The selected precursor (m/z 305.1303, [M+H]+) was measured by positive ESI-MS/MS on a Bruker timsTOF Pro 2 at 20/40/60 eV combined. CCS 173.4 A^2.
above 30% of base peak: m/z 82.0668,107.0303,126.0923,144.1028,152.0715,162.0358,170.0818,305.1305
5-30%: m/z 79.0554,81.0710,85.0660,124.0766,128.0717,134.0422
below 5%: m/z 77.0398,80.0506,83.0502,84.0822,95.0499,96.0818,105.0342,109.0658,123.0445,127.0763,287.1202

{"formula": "C16H17FN2O3", "smiles": "O=C(O)CC1CCN(C(=O)c2cc3c(F)cccc3[nH]2)CC1"}
